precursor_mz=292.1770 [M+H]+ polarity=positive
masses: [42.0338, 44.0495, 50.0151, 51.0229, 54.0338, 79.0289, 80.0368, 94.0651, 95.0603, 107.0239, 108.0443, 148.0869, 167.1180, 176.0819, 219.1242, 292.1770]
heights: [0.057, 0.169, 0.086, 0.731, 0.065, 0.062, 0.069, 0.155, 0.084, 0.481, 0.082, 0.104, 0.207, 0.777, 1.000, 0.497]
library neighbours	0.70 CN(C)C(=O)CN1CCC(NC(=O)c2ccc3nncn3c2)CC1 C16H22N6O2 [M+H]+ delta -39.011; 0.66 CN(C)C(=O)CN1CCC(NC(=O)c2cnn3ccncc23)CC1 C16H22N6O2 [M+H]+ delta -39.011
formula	C14H21N5O2
rdbe	7
smiles	CN(C)C(=O)CN1CCC(NC(=O)c2ccnnc2)CC1
instrument	Orbitrap ID-X, MSn scans merged into one pseudo-MS2
collision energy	merged NCE 20/30/40/60
